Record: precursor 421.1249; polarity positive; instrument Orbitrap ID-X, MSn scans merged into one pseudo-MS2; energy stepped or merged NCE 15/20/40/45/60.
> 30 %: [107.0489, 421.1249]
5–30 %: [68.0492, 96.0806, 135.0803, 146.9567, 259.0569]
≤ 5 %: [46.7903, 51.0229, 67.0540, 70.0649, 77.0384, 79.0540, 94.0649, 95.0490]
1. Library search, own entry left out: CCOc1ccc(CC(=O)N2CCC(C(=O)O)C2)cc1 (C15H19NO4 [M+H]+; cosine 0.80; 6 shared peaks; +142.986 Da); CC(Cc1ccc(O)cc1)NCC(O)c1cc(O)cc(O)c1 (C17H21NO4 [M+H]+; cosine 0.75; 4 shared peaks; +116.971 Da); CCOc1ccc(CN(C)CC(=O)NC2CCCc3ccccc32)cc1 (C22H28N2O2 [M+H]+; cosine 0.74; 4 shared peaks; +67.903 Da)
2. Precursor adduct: [M+H]+
3. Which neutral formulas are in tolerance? C20H24N2O4S2 (-0.3 ppm), C21H23ClFN2O2P (+1.6 ppm), C13H24ClF6N2O2P (+1.9 ppm), C22H19F3O5 (-2.0 ppm), C13H13F5N10O (-4.2 ppm); 118 CHNOPSFCl formulas within 5 ppm
4. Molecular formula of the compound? C20H24N2O4S2
5. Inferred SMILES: CCOc1ccc(CC(=O)N2CC3CC2CC3NS(=O)(=O)c2cccs2)cc1
